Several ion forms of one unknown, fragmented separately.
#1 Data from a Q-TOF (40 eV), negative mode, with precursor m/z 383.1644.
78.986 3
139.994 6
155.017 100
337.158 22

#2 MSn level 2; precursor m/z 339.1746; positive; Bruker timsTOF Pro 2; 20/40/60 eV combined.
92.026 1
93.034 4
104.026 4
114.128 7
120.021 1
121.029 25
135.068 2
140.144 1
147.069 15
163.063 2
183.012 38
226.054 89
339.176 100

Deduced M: 338.1662 from 383.1644 as [M+HCOO]-; 338.1673 from 339.1746 as [M+H]+.
Question: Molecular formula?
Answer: C17H26N2O3S
Question: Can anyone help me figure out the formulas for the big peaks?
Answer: from the [M+HCOO]- precursor, 337.158 C17H25N2O3S-, 155.017 C7H7O2S-, 139.994 C6H4O2S-, 78.986 CH3O2S-
Question: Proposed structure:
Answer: CCC1CCCCN1CCNC(=O)c1ccc(S(C)(=O)=O)cc1
